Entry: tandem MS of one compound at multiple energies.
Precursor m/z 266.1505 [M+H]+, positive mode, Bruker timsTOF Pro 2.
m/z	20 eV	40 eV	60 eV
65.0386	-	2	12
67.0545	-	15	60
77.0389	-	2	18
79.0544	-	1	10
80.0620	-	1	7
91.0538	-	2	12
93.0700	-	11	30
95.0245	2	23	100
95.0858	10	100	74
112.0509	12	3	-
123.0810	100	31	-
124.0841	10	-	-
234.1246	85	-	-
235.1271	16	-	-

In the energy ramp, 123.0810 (C8H11O+) starts as the base peak and 95.0245 (C4H3N2O+) ends as it.
1. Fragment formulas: 234.1246 C12H16N3O2+, 123.0810 C8H11O+, 112.0509 C4H6N3O+, 95.0858 C7H11+, 95.0245 C4H3N2O+, 93.0700 C7H9+, 91.0538 C7H7+, 77.0389 C6H5+
2. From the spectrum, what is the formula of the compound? C13H19N3O3
3. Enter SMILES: COC(=O)C1CCCCCC1NC(=O)c1cc[nH]n1
4. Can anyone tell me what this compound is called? methyl 2-(1H-pyrazole-3-amido)cycloheptane-1-carboxylate
